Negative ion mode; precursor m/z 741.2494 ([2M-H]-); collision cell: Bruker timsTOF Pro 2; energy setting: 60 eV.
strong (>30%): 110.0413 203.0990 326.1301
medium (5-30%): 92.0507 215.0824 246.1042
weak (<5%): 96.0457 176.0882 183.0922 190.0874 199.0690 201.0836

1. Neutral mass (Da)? 371.1281
2. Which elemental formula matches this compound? C19H18FN3O4
3. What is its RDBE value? 12
4. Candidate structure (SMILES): CC(C)c1c(C(=O)NCc2ccc(C(=O)O)o2)cnn1-c1ccc(F)cc1
5. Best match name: 5-({[1-(4-fluorophenyl)-5-(propan-2-yl)-1H-pyrazol-4-yl]formamido}methyl)furan-2-carboxylic acid
